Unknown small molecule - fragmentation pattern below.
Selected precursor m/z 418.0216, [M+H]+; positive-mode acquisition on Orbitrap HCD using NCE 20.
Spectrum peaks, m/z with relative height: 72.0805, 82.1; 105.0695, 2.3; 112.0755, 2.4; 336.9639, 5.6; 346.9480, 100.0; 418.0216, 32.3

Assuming [M+H]+, what neutral mass results? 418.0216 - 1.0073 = 417.0143 Da.
Elemental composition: C18H16BrN3O2S, -0.8 ppm, RDBE 12.
Fragment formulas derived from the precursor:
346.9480 C14H8BrN2O2S+, loss of pyrrolidine (C4H9N)
72.0805 C4H10N+, loss of C14H7BrN2O2S
Substructure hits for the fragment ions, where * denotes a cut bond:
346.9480 *C(=O)Cn1cnc2scc(-c3ccc(Br)cc3)c2c1=O
72.0805 *N1CCCC1
Match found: C18H16BrN3O2S / O=C(Cn1cnc2scc(-c3ccc(Br)cc3)c2c1=O)N1CCCC1
